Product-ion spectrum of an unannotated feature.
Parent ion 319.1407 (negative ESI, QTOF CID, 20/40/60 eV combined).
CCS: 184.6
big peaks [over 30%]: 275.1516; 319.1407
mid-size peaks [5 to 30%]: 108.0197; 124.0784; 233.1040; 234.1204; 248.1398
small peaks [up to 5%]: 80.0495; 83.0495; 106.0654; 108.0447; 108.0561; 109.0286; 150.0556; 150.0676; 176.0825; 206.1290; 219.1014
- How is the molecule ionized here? [M-H]-
- Provide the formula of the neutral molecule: C15H20N4O4
- Compound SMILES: Cc1noc(C)c1C(C)C(=O)Nc1cnn(C(C)(C)C(=O)O)c1
